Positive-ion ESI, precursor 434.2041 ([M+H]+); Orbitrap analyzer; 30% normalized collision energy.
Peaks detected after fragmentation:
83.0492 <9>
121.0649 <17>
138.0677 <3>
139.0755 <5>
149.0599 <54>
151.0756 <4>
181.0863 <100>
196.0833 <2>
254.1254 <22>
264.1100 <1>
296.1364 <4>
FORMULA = C20H27N5O6
SMILES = COCCn1c(NC(CO)c2ccc(OC)c(OC)c2)nc2c1c(=O)n(C)c(=O)n2C
NAME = Sdz mks 492
